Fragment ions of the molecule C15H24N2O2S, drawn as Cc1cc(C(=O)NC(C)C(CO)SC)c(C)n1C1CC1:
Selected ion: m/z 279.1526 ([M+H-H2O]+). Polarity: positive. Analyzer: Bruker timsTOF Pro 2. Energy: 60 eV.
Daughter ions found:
Peak: 120.045, Intensity: 1000 C7H6NO+ / Peak: 121.053, Intensity: 929 C7H7NO+ / Peak: 162.092, Intensity: 873 C10H12NO+ / Peak: 93.058, Intensity: 801 C6H7N+ / Peak: 91.055, Intensity: 776 C7H7+ / Peak: 77.039, Intensity: 675 C6H5+ / Peak: 122.062, Intensity: 604 C7H8NO+ / Peak: 119.074, Intensity: 375 C8H9N+
